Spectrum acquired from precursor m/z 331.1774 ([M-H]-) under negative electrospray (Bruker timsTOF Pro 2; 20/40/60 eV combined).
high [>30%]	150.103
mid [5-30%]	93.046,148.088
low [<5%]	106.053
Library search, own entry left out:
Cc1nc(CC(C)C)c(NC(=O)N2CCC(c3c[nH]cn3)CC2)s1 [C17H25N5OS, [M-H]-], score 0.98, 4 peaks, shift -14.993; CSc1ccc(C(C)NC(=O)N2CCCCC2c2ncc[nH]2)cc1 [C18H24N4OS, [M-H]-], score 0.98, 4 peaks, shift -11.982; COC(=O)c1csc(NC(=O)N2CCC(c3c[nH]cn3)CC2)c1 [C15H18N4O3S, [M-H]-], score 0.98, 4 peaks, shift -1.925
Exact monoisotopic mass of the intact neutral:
332.1848
Formula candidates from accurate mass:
C17H24N4O3 (-0.5 ppm), C12H24F4N4O2 (+3.4 ppm), C15H21FN8 (-8.0 ppm), C13H28N6S2 (+9.0 ppm); 25 CHNOPSFCl formulas within 10 ppm
What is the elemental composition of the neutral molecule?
C17H24N4O3
Compound:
4-(1H-imidazol-4-yl)-N-[2-methoxy-1-(5-methylfuran-2-yl)ethyl]piperidine-1-carboxamide
Output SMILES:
COCC(NC(=O)N1CCC(c2c[nH]cn2)CC1)c1ccc(C)o1
